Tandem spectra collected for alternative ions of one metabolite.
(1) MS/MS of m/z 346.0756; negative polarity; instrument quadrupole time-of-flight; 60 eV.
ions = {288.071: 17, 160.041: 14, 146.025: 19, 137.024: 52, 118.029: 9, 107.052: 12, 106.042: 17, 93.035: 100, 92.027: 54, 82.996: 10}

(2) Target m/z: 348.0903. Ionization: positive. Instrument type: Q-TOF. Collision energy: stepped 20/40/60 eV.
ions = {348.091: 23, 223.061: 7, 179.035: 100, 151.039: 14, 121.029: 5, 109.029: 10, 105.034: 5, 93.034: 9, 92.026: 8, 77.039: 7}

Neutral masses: 347.0829 from 346.0756 as [M-H]-, 347.0830 from 348.0903 as [M+H]+.
Elemental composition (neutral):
C17H17NO5S
Fragmentation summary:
from the [M+H]+ precursor, 223.061 C11H11O5+, 179.035 C9H7O4+, 151.039 C8H7O3+, 93.034 C6H5O+, 92.026 C6H4O+
Identify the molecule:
2-{3-[2-(thiophen-3-yl)morpholine-4-carbonyl]phenoxy}acetic acid
Annotated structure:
O=C(O)COc1cccc(C(=O)N2CCOC(c3ccsc3)C2)c1
